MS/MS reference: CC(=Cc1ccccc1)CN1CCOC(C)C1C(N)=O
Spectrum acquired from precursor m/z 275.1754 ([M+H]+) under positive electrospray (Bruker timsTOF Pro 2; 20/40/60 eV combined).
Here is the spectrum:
Mass:
91.055; 115.055; 116.063; 128.062; 129.070; 131.086
relative abundance:
51; 9; 11; 2; 8; 100
Collision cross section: 168.0
